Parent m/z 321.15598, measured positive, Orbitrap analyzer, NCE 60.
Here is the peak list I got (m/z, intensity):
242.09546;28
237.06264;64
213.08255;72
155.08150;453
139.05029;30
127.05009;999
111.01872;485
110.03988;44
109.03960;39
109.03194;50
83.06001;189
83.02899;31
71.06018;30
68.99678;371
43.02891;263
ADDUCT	[M+H]+
FORMULA	C15H20N4O4
FRAGMENTS	155.08150 C7H11N2O2+, 127.05009 C5H7N2O2+, 109.03960 C5H5N2O+, 83.06001 C4H7N2+
SMILES	CCOC(=O)c1cnn(-c2nc(OCC)cc(OCC)n2)c1C
